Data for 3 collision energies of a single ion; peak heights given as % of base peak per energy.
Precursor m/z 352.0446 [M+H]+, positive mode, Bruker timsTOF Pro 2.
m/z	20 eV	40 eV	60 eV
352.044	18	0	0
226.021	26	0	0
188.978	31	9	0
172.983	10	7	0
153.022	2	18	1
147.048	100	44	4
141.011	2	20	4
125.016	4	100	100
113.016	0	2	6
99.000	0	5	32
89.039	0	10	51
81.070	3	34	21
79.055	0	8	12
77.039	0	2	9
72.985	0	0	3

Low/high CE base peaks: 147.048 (C6H11O2S+) / 125.016 (C7H6Cl+).
{"formula": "C13H18ClNO4S2", "smiles": "Cc1ccc(S(=O)(=O)NCC2CCCS(=O)(=O)C2)c(Cl)c1"}
